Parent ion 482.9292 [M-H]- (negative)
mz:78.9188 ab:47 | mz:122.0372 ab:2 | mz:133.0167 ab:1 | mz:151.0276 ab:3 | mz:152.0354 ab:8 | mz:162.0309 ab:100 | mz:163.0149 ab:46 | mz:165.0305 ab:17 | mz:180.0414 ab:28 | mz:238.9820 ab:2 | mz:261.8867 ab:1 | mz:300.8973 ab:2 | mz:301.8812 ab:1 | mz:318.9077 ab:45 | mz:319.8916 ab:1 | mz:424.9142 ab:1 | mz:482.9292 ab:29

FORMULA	C16H14Br2N4O4
FRAGMENTS	318.9077 C9H9Br2N2O-; 180.0414 C7H6N3O3-; 165.0305 C7H5N2O3-; 163.0149 C7H3N2O3-; 162.0309 C7H4N3O2-; 78.9188 Br-
DIAGNOSTIC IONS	78.9188 = bromide
GROUPS	amide; phenol; aniline nitrogen; nitro; benzene ring; aryl bromide
NAME	L67
SMILES	c1cc([N+](=O)[O-])cc(C=NNC(=O)CNc2cc(Br)c(C)c(Br)c2)c1O
INSTRUMENT	Orbitrap ID-X
COLLISION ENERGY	30% (normalized)
